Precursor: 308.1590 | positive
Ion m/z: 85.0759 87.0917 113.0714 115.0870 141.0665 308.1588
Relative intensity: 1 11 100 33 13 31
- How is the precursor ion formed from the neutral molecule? [M+H]+
- Monoisotopic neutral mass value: 307.1508
- Possible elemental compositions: C13H20F3N3O2 (+3.1 ppm), C13H23F2N3OS (-4.1 ppm), C18H20F3N (-10.0 ppm); 20 CHNOPSFCl formulas within 10 ppm
- Molecular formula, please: C13H20F3N3O2
- Ring/double-bond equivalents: 4
- Please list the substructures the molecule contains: lactam, urea, piperazine, trifluoromethyl
- What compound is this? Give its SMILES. CN1CCN(C(=O)NC(C2CCCC2)C(F)(F)F)CC1=O
- Instrument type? Bruker timsTOF Pro 2
- CE: 20 eV
- CCS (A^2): 169.0
